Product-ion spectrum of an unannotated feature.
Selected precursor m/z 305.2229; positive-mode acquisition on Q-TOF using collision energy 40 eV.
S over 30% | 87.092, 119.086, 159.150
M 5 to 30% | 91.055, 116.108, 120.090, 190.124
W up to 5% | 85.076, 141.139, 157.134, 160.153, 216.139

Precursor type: [M+H]+
Candidate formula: C18H28N2O2
What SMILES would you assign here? CCC(CO)N1CCN(C(=O)Cc2cc(C)ccc2C)CC1
Name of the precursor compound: 2-(2,5-dimethylphenyl)-1-[4-(1-hydroxybutan-2-yl)piperazin-1-yl]ethan-1-one
